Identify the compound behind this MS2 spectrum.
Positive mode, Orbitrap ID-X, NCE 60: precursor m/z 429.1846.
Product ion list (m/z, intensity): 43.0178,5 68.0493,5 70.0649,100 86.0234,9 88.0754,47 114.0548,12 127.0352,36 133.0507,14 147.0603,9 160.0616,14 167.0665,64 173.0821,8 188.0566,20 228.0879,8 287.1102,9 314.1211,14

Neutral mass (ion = [M+H]+): 429.1846 - 1.0073 = 428.1773 Da.
A 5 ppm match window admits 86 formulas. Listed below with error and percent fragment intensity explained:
C21H22F2N6O2 +0.2 ppm, 100%
C16H28N8O2S2 -0.8 ppm, 95%
C15H24N8O7 +1.2 ppm, 95%
Peak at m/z 147.0603: consistent with C10H8F+ from C21H22F2N6O2, impossible for C15H24N8O7.
Record: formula C21H22F2N6O2; mass accuracy +0.2 ppm; RDBE 13; chosen by fragment support.
Consistent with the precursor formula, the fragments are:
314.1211 C16H14F2N5+, loss of C5H9NO2
188.0566 C8H6N5O+, loss of C13H17F2NO
167.0665 C10H9F2+, loss of C11H14N6O2
160.0616 C7H6N5+, loss of C14H17F2NO2
133.0507 C6H5N4+, loss of C15H18F2N2O2
127.0352 C7H5F2+, loss of C14H18N6O2
114.0548 C5H8NO2+, loss of C16H15F2N5
88.0754 C4H10NO+, loss of C17H13F2N5O
70.0649 C4H8N+, loss of C17H15F2N5O2; pyrrolinium (proline/pyrrolidine immonium)
Substructure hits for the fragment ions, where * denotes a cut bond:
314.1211 *Nc1cnn2ccc(N3CCCC3c3cc(F)ccc3F)nc12
167.0665 *CCCC(*)c1cc(F)ccc1F
133.0507 *Nc1cnn2ccc(*)nc12
127.0352 *C(*)c1cc(F)ccc1F
Identification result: Larotrectinib (C21H22F2N6O2) with SMILES O=C(Nc1cnn2ccc(N3CCCC3c3cc(F)ccc3F)nc12)N1CCC(O)C1.
What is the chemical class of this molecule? Organoheterocyclic compounds > Pyrrolidines > Phenylpyrrolidines
